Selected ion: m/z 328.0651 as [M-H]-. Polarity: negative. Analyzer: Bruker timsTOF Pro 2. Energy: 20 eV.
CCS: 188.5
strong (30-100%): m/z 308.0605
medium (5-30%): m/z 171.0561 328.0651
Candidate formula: C17H13ClFN3O. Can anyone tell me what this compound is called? 5-(4-chlorophenyl)-N-(2-fluorophenyl)-4-methyl-1H-pyrazole-3-carboxamide. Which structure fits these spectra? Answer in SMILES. Cc1c(C(=O)Nc2ccccc2F)n[nH]c1-c1ccc(Cl)cc1.
